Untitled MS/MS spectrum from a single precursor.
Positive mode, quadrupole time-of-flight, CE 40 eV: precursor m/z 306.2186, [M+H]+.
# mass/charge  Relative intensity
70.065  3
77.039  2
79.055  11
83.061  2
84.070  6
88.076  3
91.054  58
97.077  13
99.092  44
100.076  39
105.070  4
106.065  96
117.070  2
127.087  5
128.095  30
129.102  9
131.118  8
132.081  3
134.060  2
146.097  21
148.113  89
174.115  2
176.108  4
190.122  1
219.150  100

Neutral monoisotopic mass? 305.2103. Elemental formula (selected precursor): C17H28N3O2+. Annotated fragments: 219.150 C13H19N2O+, 148.113 C10H14N+, 106.065 C7H8N+. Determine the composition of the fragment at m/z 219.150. C13H19N2O+. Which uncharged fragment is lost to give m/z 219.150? C4H9NO. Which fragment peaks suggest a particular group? 91.054 = benzyl/tropylium. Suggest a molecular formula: C17H27N3O2. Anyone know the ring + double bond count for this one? 6. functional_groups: amide, alcohol, tertiary amine, benzene ring, piperazine. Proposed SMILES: CC(C)NC(=O)C(c1ccccc1)N1CCN(CCO)CC1.
